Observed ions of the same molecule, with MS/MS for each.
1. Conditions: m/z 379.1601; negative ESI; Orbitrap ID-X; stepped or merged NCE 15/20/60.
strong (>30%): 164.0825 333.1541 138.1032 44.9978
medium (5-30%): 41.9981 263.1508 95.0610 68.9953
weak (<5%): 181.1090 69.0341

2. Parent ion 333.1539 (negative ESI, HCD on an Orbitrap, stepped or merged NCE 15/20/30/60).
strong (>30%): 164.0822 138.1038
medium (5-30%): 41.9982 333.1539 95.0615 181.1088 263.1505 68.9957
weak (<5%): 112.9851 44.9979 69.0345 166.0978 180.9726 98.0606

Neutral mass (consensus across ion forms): 334.1619 from 379.1601 as [M+HCOO]-, 334.1612 from 333.1539 as [M-H]-
Provide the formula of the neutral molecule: C14H21F3N4O2. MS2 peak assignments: from the [M+HCOO]- precursor, 333.1541 C14H20F3N4O2-; 263.1508 C13H19N4O2-; 164.0825 C8H10N3O-; 138.1032 C7H12N3-; 41.9981 CNO-. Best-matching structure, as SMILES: Cc1cc(CC(C)NC(=O)N2CCC(O)(C(F)(F)F)CC2)n[nH]1.
